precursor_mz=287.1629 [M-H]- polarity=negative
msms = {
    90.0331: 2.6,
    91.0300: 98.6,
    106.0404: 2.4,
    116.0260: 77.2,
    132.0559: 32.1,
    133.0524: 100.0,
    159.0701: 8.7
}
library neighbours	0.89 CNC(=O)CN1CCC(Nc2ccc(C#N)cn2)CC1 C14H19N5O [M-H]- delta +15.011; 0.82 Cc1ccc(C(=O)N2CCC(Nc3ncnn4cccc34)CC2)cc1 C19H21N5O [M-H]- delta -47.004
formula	C14H20N6O
smiles	CNC(=O)CN1CCC(Nc2ccc(C#N)c(N)n2)CC1
instrument	Bruker timsTOF Pro 2
collision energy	60 eV
ccs	177.0
